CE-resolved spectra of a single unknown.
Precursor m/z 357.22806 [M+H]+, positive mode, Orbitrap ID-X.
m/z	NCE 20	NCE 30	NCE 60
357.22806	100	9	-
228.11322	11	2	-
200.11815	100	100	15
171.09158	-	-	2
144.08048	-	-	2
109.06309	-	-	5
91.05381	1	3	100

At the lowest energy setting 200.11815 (C12H14N3+) is the base peak; at the highest, 91.05381 (C7H7+) is.
formula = C20H28N4O2
smiles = n1cn(Cc2ccccc2)cc1CC(N)C(=O)NC(C)C1CCOCC1
